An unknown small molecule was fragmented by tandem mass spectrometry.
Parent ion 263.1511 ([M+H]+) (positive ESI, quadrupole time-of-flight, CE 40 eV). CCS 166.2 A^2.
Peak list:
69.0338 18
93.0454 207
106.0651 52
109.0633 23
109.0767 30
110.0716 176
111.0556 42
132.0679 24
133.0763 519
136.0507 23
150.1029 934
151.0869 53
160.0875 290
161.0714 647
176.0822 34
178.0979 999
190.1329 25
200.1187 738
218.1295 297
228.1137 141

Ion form [M+H]+; neutral M computed as 263.1511 - 1.0073 = 262.1438.
Formula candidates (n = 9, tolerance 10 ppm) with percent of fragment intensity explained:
C10H19FN4O3 -1.1 ppm, 5%
C13H18N4O2 +3.2 ppm, 92%
C8H19ClN8 +6.5 ppm, 4%
C10H22N4O2S -9.6 ppm, 5%
Fragment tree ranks C13H18N4O2 first (+3.2 ppm, RDBE 7).
The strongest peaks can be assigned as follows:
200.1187 C12H14N3+, loss of CH5NO2
178.0979 C9H12N3O+, loss of C4H7NO
161.0714 C9H9N2O+, loss of C4H10N2O
150.1029 C8H12N3+, loss of C5H7NO2
133.0763 C8H9N2+, loss of C5H10N2O2
Solution: N-[5-(2-amino-2-methylpropanamido)pyridin-2-yl]cyclopropanecarboxamide (C13H18N4O2), SMILES CC(C)(N)C(=O)Nc1ccc(NC(=O)C2CC2)nc1.
